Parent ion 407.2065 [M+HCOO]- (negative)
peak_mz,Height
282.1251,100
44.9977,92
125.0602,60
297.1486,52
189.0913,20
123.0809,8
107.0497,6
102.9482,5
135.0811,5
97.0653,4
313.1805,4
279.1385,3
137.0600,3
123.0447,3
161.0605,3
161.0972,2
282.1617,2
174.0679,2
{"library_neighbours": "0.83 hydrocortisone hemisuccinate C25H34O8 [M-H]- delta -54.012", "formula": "C21H30O5", "fragments": "297.1486 C19H21O3-, 282.1251 C18H18O3-, 125.0602 C7H9O2-", "class": "Lipids and lipid-like molecules > Steroids and steroid derivatives > Hydroxysteroids", "np_class": "Terpenoids; Steroids; Pregnane steroids", "smiles": "CC12CCC(=O)C=C1CCC1C2C(O)CC2(C)C1CCC2(O)C(=O)CO", "name": "hydrocortisone", "instrument": "Orbitrap ID-X", "collision_energy": "NCE 60%"}
